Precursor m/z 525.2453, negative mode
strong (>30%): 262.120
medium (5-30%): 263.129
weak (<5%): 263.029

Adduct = [2M-H]-
Formula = C13H17N3O3
Fragments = 262.120 C13H16N3O3-
Instrument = Bruker timsTOF Pro 2
Collision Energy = 20 eV
Ccs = 232.7
